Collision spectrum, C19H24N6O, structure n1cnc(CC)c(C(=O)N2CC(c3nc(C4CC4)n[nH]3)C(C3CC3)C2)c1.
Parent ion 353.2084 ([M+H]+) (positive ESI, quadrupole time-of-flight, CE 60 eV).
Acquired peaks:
79.0298 16
80.0500 63
107.0616 100
108.0451 15
110.0722 13
110.0973 6
122.0721 6
123.0796 6
135.0563 94
136.0879 13
148.0878 21
160.0875 10
162.1037 5
174.1031 6
176.1190 5
190.1348 29
